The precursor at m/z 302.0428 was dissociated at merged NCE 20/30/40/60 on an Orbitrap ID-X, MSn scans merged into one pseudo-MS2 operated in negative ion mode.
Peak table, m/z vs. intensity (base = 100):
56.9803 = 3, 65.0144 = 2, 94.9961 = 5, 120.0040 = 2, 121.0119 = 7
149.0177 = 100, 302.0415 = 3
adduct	[M-H]-
formula	C14H13N3OS2
groups	amide, thiophene, pyrazole
smiles	O=C(NCCn1ccc(-c2ccsc2)n1)c1ccsc1
